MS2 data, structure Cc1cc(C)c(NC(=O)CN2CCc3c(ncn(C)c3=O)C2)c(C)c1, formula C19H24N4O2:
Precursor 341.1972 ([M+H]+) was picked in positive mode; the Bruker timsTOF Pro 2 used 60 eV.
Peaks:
Product m/z,height,assignment
65.039,28,
80.050,28,C5H6N+
92.050,88,
94.066,9,
108.044,27,C6H6NO+
109.076,11,C6H9N2+
120.045,10,C7H6NO+
121.077,19,C7H9N2+
137.071,27,C7H9N2O+
149.071,100,C8H9N2O+
151.086,14,C8H11N2O+
178.098,53,C9H12N3O+
Ion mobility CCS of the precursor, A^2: 187.0
